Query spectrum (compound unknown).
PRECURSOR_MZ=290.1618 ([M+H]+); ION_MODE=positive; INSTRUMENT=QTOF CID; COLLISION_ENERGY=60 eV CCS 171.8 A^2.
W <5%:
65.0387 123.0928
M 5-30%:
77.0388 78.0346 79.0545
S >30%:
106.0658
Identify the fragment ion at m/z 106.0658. C7H8N+. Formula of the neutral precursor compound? C14H19N5O2. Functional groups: methoxy; urea; pyridine; pyrazole. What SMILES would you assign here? COCCn1cc(NC(=O)NCc2ncccc2C)cn1.
